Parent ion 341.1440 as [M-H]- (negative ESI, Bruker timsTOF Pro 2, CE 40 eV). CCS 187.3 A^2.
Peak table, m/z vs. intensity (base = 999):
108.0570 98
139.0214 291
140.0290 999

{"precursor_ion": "C18H21N4OS-", "formula": "C18H22N4OS", "smiles": "Cc1cc(C)c(N2CCC(Sc3nnc(C4CC4)[nH]3)C2=O)c(C)c1"}
